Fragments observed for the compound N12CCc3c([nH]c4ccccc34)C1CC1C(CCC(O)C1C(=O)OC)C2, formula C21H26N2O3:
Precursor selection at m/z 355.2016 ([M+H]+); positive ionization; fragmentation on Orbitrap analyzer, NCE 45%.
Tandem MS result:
(117.0697,3),
(134.0964,3),
(144.0807,100),
(162.0914,3),
(194.1178,3),
(212.1285,19),
(224.1286,4),
(355.2021,4)
